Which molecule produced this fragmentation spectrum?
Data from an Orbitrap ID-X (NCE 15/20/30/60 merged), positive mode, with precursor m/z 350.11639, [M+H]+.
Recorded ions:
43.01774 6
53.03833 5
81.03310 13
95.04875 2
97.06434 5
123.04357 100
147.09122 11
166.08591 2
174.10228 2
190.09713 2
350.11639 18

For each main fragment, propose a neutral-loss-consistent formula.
147.09122 C9H11N2+, 123.04357 C7H7O2+, 81.03310 C5H5O+, 53.03833 C4H5+, 43.01774 C2H3O+
What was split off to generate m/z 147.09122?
C7H9NO4S
From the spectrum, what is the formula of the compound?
C16H19N3O4S
SMILES:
Cc1cc(C(=O)NCCN2c3ccccc3N(C)S2(=O)=O)c(C)o1
